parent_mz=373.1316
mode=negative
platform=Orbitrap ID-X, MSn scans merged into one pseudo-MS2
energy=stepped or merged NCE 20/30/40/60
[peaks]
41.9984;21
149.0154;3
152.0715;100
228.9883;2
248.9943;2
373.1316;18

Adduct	[M-H]-
Candidate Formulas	C12H27ClN4O5S (-0.5 ppm), C20H23ClN2O3 (-2.3 ppm), C11H25ClFN6O3P (-2.6 ppm), C19H20F2N4S (+3.2 ppm), C16H24FN2O5P (-4.8 ppm); 57 CHNOPSFCl formulas within 5 ppm
Formula	C20H23ClN2O3
Precursor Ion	C20H22ClN2O3-
Smiles	CC(C(=O)NC1CCc2cc(Cl)ccc21)N1C(=O)C2CCCCC2C1=O
